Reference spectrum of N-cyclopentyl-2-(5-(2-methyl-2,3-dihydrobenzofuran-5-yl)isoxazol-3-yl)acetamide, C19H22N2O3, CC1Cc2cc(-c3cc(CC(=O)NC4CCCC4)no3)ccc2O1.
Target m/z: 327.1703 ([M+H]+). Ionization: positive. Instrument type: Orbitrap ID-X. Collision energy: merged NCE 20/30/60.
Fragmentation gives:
 m/z (Th)        RA
-------------------
  86.0964        14
 158.0603        23
 159.0807        25
 161.0599        41
 173.0839        28
 186.0917        36
 214.0866        30
 232.0970        12
 241.0974        51
 242.0813        63
 259.1078        55
 327.1709       100
